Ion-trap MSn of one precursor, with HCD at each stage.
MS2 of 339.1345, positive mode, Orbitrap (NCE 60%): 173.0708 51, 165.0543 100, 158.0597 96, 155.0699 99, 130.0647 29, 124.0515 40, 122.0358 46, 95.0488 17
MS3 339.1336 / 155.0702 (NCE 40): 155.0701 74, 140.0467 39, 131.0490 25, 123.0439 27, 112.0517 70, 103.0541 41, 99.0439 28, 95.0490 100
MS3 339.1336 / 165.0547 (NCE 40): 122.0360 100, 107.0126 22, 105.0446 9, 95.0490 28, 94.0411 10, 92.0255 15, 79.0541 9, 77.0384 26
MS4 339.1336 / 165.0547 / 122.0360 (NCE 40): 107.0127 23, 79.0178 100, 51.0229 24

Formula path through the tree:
C19H19N2O4+, minus C10H10N2O gives C9H9O3+, minus C2H3O gives C7H6O2+
adduct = [M+H]+
formula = C19H18N2O4
smiles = COc1cc(OC)cc(C(=O)NCc2ccc(-c3ccoc3)nc2)c1
